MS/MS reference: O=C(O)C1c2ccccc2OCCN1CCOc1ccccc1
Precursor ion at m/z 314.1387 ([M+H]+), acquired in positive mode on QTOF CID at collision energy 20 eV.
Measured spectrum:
#mz I ion
119.0500 2 C8H7O+
164.1077 18 C10H14NO+
178.0870 3 C10H12NO2+
220.0977 8 C12H14NO3+
268.1337 100 C17H18NO2+
296.1286 2 C18H18NO3+
314.1390 61 C18H20NO4+
